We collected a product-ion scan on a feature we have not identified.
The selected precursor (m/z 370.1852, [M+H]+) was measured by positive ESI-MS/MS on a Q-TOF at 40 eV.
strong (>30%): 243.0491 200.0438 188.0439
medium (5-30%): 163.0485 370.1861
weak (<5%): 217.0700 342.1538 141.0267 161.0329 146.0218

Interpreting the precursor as [M+H]+ gives M = 370.1852 - 1.0073, i.e. 369.1779 Da.
Formula: C17H22F3N5O, +0.8 ppm, RDBE 8 (one of 50 candidates at 10 ppm).
So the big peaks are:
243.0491 C9H6F3N4O+, loss of C8H17N
217.0700 C8H8F3N4+, loss of C9H15NO
200.0438 C8H5F3N3+, loss of C9H18N2O
188.0439 C7H5F3N3+, loss of C10H18N2O
Likely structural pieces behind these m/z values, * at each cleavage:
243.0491 *C(=O)NCc1nnc2ccc(C(F)(F)F)cn12
217.0700 *NCc1nnc2ccc(C(F)(F)F)cn12
200.0438 *Cc1nnc2ccc(C(F)(F)F)cn12
188.0439 *c1nnc2ccc(C(F)(F)F)cn12
In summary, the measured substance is CCCC1(CNC(=O)NCc2nnc3ccc(C(F)(F)F)cn23)CCC1, of composition C17H22F3N5O.
